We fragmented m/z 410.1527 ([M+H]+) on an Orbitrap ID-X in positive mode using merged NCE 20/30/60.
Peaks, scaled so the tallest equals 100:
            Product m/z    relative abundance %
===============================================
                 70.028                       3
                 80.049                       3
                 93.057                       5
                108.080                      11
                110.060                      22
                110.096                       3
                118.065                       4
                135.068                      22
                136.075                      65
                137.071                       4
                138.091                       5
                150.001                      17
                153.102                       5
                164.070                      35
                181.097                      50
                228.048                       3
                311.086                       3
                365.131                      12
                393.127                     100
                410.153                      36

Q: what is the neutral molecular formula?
C22H23N3O3S
Substructure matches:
amide; imide; tertiary amine; benzene ring; piperidine
2D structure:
NC(=O)C1CCN(C2CC(=O)N(c3ccccc3Sc3ccccc3)C2=O)CC1
